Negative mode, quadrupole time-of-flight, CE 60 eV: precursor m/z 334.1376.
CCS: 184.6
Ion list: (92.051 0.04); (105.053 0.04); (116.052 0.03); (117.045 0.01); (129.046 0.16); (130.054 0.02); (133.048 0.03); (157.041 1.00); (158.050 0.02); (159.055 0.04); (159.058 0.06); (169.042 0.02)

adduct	[M-H]-
formula	C17H19F2N3O2
smiles	O=C(Nc1ccc(-c2cnco2)cc1)C1CCN(CC(F)F)CC1
